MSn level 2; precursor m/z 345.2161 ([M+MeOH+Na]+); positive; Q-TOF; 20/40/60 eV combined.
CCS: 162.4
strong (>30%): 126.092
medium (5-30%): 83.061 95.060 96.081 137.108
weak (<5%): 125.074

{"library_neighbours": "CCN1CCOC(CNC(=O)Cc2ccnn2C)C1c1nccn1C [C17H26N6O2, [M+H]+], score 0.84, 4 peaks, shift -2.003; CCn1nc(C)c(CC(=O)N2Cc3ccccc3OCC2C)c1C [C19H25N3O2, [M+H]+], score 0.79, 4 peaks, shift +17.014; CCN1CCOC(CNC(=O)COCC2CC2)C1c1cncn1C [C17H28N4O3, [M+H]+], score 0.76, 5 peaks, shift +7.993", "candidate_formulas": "C14H27FN2O3 (+0.3 ppm), C17H26N2O2 (+4.3 ppm), C14H30N2O2S (-7.4 ppm), C22H26 (-9.6 ppm); 10 CHNOPSFCl formulas within 10 ppm", "formula": "C17H26N2O2", "smiles": "O=C(NC1CC1)C1CCCN(C(=O)C=C2CCCCC2)C1", "name": "1-(2-cyclohexylideneacetyl)-N-cyclopropylpiperidine-3-carboxamide"}
